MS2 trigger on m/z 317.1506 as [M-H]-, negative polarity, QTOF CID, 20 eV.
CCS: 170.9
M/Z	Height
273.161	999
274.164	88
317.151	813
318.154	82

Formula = C17H22N2O4
Precursor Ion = C17H21N2O4-
Fragments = 273.161 C16H21N2O2-
Smiles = Cc1ccc(CC(=O)N2CCC(CN3CCOC3=O)C2)cc1O
